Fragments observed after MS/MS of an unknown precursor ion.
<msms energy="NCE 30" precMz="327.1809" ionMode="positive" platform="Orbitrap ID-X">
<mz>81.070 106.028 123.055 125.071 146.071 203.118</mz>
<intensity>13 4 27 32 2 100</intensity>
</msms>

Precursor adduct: [M+H]+. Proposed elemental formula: C18H22N4O2. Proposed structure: C1(Oc2nc(C)cc(C)n2)CCC(NC(=O)c2cccnc2)CC1.
